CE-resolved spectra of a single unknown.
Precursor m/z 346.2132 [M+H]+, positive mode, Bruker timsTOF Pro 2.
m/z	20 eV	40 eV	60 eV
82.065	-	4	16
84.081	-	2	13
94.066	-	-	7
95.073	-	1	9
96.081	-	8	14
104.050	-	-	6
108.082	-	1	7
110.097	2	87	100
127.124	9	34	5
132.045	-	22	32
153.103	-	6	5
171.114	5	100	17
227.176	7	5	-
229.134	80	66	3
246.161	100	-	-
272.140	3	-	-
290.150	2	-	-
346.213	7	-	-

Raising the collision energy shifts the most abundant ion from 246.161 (C14H20N3O+) to 110.097 (C7H12N+).
Question: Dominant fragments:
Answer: 246.161 C14H20N3O+, 229.134 C14H17N2O+, 171.114 C8H15N2O2+, 132.045 C8H6NO+, 127.124 C7H15N2+, 110.097 C7H12N+, 96.081 C6H10N+, 84.081 C5H10N+
Question: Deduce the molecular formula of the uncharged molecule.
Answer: C19H27N3O3
Question: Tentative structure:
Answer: CC(C)(C)OC(=O)NCC1CCN(Cc2nc3ccccc3o2)CC1
Question: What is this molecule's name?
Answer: tert-butyl N-({1-[(1,3-benzoxazol-2-yl)methyl]piperidin-4-yl}methyl)carbamate
